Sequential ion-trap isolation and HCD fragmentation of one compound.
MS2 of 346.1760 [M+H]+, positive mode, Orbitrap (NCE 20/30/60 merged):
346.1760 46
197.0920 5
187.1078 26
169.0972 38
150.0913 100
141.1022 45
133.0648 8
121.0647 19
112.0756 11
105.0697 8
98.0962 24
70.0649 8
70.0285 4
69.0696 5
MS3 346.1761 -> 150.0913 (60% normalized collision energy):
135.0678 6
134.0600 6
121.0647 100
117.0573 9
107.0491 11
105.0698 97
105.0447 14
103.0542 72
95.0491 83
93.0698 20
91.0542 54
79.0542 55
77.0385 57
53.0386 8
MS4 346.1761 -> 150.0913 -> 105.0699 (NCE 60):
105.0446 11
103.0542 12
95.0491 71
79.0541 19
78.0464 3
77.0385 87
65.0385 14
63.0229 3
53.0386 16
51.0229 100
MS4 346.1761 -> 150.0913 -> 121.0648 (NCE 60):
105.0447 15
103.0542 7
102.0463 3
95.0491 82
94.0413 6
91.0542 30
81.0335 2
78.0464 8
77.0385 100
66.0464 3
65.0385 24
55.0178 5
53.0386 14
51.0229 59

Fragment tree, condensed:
C18H24N3O4+ -(C9H12N2O3)-> C9H12NO+ -(CH3NO)-> C8H9+
C18H24N3O4+ -(C9H12N2O3)-> C9H12NO+ -(CH3N)-> C8H9O+
Q: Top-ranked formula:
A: C18H23N3O4
Q: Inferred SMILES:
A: CCC1(CC)NC(=O)N(CC(=O)N2CCc3ccc(O)cc3C2)C1=O
